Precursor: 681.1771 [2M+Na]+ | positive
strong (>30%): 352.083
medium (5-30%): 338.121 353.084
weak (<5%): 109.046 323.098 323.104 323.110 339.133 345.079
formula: C14H19NO6S
instrument: Bruker timsTOF Pro 2
collision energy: 20/40/60 eV combined
ccs: 248.3
